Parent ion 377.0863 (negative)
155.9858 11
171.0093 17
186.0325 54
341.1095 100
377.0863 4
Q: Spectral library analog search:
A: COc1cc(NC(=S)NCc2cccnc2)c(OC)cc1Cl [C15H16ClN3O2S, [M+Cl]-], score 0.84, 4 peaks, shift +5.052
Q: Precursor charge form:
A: [M+Cl]-
Q: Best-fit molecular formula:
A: C16H23ClN2O2S
Q: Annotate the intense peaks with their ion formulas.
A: 341.1095 C16H22ClN2O2S-, 186.0325 C8H9ClNO2-
Q: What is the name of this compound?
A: N-(4-chloro-2,5-dimethoxyphenyl)-N'-cycloheptylthiourea
Q: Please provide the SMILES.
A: c1(NC(=S)NC2CCCCCC2)cc(OC)c(Cl)cc1OC
Q: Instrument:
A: Orbitrap ID-X, MSn scans merged into one pseudo-MS2
Q: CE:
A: merged NCE 15/20/40/60
